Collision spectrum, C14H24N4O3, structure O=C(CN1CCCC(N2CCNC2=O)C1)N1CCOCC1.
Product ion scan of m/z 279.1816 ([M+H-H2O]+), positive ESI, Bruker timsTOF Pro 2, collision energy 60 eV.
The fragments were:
productMz = [112.0874,97.0639,98.0970,81.0705,95.0610,79.0548,96.0566,138.0665,68.0504,77.0390,110.0716,85.0764,71.0609]
y = [100,69,62,56,25,20,16,8,6,4,4,3,2]
